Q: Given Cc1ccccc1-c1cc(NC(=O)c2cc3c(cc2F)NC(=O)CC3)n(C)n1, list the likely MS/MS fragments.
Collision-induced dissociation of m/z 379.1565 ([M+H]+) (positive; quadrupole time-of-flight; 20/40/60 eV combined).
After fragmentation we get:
**Strong, 30-100%** 192.0469 [C10H7FNO2+]	379.1583 [C21H20FN4O2+]
**Medium, 5-30%** 136.0565 [C8H7FN+]	150.0358 [C8H5FNO+]	164.0514 [C9H7FNO+]	188.1190
**Weak, 0-5%** 122.0408 [C7H5FN+]	189.1105
